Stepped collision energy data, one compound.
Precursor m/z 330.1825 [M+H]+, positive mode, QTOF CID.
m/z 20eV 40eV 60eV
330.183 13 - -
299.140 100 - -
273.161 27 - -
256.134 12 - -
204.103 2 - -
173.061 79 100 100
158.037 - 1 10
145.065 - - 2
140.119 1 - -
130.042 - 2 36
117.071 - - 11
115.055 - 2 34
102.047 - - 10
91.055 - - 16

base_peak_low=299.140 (C17H19N2O3+); base_peak_high=173.061 (C11H9O2+)
- What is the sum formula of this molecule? C18H23N3O3
- Annotated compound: 1-[1-(5-ethyl-1-benzofuran-3-carbonyl)piperidin-4-yl]-3-methylurea
- Deduced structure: CCc1ccc2occ(C(=O)N3CCC(NC(=O)NC)CC3)c2c1
